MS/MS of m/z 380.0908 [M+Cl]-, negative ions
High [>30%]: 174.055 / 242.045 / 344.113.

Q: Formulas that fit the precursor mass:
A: C18H19NO6 (+0.5 ppm), C12H25Cl2N3O4 (-2.4 ppm), C12H20FN7S2 (+2.4 ppm), C10H17FN9O2P (-3.7 ppm), C10H22F2N5O2PS (+4.1 ppm); 35 CHNOPSFCl formulas within 5 ppm
Q: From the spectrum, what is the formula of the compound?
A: C18H19NO6
Q: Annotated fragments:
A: 344.113 C18H18NO6-
Q: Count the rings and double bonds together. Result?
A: 10
Q: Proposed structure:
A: CC1=C(C(=O)OCC2CCCO2)C2(O)C(=O)c3ccccc3C2(O)N1
Q: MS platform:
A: Orbitrap ID-X
Q: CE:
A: merged NCE 15/20/60
